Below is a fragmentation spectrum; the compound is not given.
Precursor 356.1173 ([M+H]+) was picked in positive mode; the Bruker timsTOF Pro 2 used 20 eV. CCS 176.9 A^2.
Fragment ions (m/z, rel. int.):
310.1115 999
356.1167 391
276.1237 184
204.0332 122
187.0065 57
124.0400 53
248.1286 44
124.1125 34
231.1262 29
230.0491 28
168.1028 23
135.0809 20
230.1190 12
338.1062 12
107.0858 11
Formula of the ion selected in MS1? C16H22NO6S+
Assign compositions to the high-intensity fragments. 310.1115 C15H20NO4S+; 276.1237 C15H18NO4+; 204.0332 C7H10NO4S+; 187.0065 C7H7O4S+; 124.0400 C6H6NO2+
Formula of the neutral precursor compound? C16H21NO6S
Structure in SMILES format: C12CCCCC1CC(C(=O)O)N2C(=O)c1ccc(CS(C)(=O)=O)o1
Identified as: 1-[5-(methanesulfonylmethyl)furan-2-carbonyl]-octahydro-1H-indole-2-carboxylic acid
